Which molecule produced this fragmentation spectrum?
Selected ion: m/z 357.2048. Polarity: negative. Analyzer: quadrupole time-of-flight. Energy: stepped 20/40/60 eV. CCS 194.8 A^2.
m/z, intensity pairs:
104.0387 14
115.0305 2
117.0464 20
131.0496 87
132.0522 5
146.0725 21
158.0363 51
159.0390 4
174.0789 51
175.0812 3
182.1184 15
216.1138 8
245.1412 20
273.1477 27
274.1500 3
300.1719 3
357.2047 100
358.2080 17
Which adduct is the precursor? [M-H]-
Give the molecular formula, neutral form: C18H26N6O2
Structure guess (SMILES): CC(C)CC(=O)NC(C(=O)Nc1cccc(-c2nnnn2C)c1)C(C)C
